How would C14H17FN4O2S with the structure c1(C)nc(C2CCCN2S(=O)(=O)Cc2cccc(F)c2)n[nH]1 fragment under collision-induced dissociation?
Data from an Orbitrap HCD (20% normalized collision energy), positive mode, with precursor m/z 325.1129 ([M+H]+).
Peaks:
(70.0651,7)
(109.0449,48)
(123.0791,2)
(151.0980,31)
(153.1136,30)
(178.1029,32)
(192.0933,41)
(199.0650,100)
(261.1510,25)
(325.1132,54)
